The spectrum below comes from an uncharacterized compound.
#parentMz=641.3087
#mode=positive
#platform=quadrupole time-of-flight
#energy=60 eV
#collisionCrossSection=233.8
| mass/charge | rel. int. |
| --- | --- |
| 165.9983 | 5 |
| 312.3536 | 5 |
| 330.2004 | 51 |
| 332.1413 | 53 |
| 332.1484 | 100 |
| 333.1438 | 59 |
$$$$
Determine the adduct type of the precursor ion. [2M+Na]+. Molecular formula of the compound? C17H19N5O. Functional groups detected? nitrile, pyridine, pyrrolidine. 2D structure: Cc1cc(N2CC3CCCC3(c3nnc(C)o3)C2)c(C#N)cn1.
